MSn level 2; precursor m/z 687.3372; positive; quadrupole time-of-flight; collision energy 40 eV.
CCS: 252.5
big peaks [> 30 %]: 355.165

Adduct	[2M+Na]+
Neutral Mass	332.1736
Formula	C18H24N2O4
